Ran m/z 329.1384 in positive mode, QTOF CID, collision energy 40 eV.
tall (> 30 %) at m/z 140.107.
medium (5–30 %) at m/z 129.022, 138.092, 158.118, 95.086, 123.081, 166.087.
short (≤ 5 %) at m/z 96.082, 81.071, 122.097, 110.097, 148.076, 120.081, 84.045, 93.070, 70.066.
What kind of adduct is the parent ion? [M+H]+. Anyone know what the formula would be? C14H21ClN4O3. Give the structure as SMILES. Cn1cc(Cl)c(CNC(=O)N2CCCCC2CCC(=O)O)n1. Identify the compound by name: 3-(1-{[(4-chloro-1-methyl-1H-pyrazol-3-yl)methyl]carbamoyl}piperidin-2-yl)propanoic acid.
